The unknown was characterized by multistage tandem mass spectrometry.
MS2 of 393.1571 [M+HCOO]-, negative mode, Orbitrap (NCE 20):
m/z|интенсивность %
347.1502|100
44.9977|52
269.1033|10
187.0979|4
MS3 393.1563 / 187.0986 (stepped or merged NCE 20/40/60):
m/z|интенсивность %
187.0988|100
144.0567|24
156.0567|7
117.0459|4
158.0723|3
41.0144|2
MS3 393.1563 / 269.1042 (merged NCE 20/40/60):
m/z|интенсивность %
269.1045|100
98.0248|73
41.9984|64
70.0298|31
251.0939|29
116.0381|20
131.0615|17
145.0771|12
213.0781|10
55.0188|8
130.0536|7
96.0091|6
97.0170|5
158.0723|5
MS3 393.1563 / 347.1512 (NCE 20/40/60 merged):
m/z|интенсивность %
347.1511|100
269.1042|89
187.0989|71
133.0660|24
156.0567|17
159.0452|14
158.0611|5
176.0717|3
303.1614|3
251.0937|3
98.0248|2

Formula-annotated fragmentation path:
C21H21N4O4-, minus C11H10O4 gives C10H11N4-
C21H21N4O4-, minus C7H8O2 gives C14H13N4O2-
C21H21N4O4-, minus CH2O2 gives C20H19N4O2-
FORMULA: C20H20N4O2
SMILES: Cn1cc(-c2ncccc2CNC(=O)CCC(=O)c2ccccc2)cn1
